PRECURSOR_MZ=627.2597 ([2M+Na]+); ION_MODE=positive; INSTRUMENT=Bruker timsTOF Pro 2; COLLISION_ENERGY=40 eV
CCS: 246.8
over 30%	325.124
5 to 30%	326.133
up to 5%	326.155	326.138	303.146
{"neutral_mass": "302.1354", "formula": "C13H17F3N4O"}
